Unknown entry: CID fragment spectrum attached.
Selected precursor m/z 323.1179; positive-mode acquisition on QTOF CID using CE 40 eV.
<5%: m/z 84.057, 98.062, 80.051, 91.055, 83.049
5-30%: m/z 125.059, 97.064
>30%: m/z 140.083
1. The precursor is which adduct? [M+H]+
2. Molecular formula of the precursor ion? C14H19N4O3S+
3. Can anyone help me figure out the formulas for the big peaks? 140.083 C6H10N3O+
4. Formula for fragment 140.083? C6H10N3O+
5. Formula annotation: C14H18N4O3S
6. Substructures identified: methoxy; sulfonamide; benzene ring
7. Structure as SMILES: COC1(c2cnnn2C)CN(S(=O)(=O)c2cccc(C)c2)C1
